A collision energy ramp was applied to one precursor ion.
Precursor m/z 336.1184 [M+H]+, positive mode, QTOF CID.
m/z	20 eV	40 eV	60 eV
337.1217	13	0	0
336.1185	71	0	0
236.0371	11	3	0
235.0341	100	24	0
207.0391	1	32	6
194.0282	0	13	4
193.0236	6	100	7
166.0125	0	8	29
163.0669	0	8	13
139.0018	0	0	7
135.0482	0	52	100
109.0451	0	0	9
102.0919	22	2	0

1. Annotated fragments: 235.0341 C11H8FN2OS+; 207.0391 C10H8FN2S+; 193.0236 C9H6FN2S+; 163.0669 C9H8FN2+; 102.0919 C5H12NO+
2. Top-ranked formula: C16H18FN3O2S
3. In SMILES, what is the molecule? O=C(CSc1ncc(-c2ccc(F)cc2)[nH]1)NCC1CCCO1
